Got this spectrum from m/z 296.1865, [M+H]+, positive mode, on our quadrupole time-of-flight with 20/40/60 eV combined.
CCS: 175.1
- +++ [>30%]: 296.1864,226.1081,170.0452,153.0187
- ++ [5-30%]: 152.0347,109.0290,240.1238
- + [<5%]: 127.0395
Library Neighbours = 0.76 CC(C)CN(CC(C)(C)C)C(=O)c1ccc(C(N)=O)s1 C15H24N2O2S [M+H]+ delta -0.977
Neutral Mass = 295.1784
Formula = C16H25NO4
Smiles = Cc1cc(C(=O)N(CC(C)C)CC(C)(C)C)oc1C(=O)O
